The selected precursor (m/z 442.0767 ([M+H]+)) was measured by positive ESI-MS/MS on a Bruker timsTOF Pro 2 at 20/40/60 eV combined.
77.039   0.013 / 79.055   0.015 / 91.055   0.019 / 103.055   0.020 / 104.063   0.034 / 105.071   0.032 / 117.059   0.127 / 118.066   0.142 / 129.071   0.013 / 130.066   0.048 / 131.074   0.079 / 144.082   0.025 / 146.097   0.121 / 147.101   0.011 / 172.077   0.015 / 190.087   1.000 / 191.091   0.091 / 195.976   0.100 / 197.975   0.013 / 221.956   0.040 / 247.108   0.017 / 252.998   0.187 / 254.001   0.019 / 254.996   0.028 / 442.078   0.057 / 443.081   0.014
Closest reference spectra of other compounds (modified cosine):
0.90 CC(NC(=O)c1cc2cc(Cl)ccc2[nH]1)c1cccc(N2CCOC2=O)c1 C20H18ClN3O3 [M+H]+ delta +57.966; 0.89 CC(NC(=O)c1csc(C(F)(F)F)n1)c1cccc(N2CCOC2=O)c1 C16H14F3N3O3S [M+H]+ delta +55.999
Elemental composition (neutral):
C21H20BrN3O3
Top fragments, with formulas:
252.998 C10H10BrN2O+, 190.087 C11H12NO2+, 146.097 C10H12N+, 118.066 C8H8N+, 117.059 C8H7N+
Compound:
5-bromo-N-methyl-N-{1-[3-(2-oxo-1,3-oxazolidin-3-yl)phenyl]ethyl}-1H-indole-2-carboxamide
Resolved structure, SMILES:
CC(c1cccc(N2CCOC2=O)c1)N(C)C(=O)c1cc2cc(Br)ccc2[nH]1
